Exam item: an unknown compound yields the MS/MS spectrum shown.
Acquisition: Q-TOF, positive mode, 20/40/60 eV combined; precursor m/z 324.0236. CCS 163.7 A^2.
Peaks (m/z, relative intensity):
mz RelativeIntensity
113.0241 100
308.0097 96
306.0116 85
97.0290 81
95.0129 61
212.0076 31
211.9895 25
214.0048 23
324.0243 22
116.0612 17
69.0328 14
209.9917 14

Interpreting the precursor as [M+H]+ gives M = 324.0236 - 1.0073, i.e. 323.0163 Da.
The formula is C14H14BrNO3 (+1.9 ppm, RDBE 8).
Consistent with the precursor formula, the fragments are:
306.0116 C14H13BrNO2+, loss of water (H2O)
212.0076 C9H11BrN+, loss of C5H4O3
209.9917 C9H9BrN+, loss of C5H6O3
116.0612 C9H8+, loss of C5H7BrNO3
113.0241 C5H5O3+, loss of C9H10BrN
97.0290 C5H5O2+, loss of C9H10BrNO
95.0129 C5H3O2+, loss of C9H12BrNO
69.0328 C4H5O+, loss of C10H10BrNO2
This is 1-(5-bromo-1,2,3,4-tetrahydroisoquinoline-2-carbonyl)cyclopropane-1-carboxylic acid (C14H14BrNO3): O=C(O)C1(C(=O)N2CCc3c(Br)cccc3C2)CC1
